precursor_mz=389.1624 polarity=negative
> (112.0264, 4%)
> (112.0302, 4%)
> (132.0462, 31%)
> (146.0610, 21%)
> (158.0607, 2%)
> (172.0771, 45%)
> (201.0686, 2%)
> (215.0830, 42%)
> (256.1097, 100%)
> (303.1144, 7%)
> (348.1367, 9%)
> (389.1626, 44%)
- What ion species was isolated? [M-H]-
- Which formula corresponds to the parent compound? C22H22N4O3
- Formula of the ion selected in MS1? C22H21N4O3-
- Formula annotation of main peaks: 256.1097 C14H14N3O2-; 215.0830 C12H11N2O2-; 172.0771 C11H10NO-; 146.0610 C9H8NO-; 132.0462 C8H6NO-
- Moieties: amide; lactam; benzene ring
- Structural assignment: c1ccc2c(c1)CN(C(Cc1ccccc1)C(=O)NC(C)c1nc(C)no1)C2=O
- What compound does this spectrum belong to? (2R)-N-[1-(3-methyl-1,2,4-oxadiazol-5-yl)ethyl]-2-(1-oxo-2,3-dihydro-1H-isoindol-2-yl)-3-phenylpropanamide
- Which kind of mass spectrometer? Bruker timsTOF Pro 2
- Energy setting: 20 eV
- Collision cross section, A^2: 196.5
